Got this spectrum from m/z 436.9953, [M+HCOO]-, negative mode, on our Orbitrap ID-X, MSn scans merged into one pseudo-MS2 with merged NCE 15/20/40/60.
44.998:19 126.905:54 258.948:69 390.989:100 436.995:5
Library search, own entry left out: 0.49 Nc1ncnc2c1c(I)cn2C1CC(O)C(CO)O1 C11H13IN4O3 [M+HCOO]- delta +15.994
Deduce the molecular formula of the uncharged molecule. C11H13IN4O4
What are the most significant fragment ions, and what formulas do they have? 390.989 C11H12IN4O4-; 126.905 I-
Mass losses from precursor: CH2O2 (formic acid from the adduct) to 390.989
What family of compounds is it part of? Pyrrolopyrimidine nucleosides and nucleotides
Functional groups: alcohol; pyrimidine
Proposed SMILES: Nc1ncnc2c1c(I)cn2C1OC(CO)C(O)C1O
What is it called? 5-Iodotubercidin
